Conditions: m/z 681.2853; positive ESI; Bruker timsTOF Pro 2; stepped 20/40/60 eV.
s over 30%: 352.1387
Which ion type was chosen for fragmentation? [2M+Na]+. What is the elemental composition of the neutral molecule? C16H19N5O3.
